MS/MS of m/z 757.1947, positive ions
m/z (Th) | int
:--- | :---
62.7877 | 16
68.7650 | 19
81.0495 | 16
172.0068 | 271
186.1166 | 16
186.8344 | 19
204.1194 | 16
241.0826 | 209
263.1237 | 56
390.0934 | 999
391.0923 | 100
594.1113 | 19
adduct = [2M+Na]+
formula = C16H21N3O3S2
precursor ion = C32H42N6NaO6S4+
smiles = CS(=O)(=O)CCNC(=O)N1CCC(c2nc3ccccc3s2)CC1
instrument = Bruker timsTOF Pro 2
collision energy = 60 eV
ccs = 257.9
